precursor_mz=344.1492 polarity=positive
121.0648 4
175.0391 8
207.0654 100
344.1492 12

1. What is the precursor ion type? [M+H]+
2. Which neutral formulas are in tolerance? C19H21NO5 (-0.1 ppm), C10H23F2N7S2 (-1.5 ppm), C11H25N3O7S (+1.8 ppm), C12H21N7O3S (-2.1 ppm), C9H23Cl2N9O (+4.8 ppm); 27 CHNOPSFCl formulas within 5 ppm
3. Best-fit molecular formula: C19H21NO5
4. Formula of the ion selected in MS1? C19H22NO5+
5. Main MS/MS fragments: 207.0654 C11H11O4+; 175.0391 C10H7O3+; 121.0648 C8H9O+
6. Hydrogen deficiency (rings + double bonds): 10
7. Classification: Cinnamic acids and derivatives
8. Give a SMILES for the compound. C(CNC(=O)C=Cc1cc(OC)c(O)c(OC)c1)c1ccc(O)cc1
9. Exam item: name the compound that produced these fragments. N-Trans-Sinapoyltyramine
10. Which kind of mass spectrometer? Orbitrap ID-X
11. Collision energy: NCE 20%
